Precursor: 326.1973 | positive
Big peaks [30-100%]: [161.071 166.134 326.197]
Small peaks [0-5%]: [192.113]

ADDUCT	[M+H]+
FORMULA	C18H23N5O
GROUPS	urea; pyridine; piperidine; pyrazole
SMILES	Cn1nccc1C1CCN(C(=O)Nc2ccc3c(n2)CCC3)CC1
INSTRUMENT	Orbitrap ID-X
COLLISION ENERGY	NCE 20
